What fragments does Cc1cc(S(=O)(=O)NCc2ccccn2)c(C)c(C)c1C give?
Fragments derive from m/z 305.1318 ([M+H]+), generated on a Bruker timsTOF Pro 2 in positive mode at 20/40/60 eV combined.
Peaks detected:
77.0386 70
79.0543 68
91.0543 178
92.0510 113
93.0700 43
103.0544 49
105.0702 323
107.0611 84
115.0545 85
117.0704 137
118.0778 95
131.0861 49
133.1019 999
137.0174 25
171.0232 276
197.0633 34
269.1107 25
287.1219 57
305.1325 674
Ion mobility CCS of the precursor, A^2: 173.8
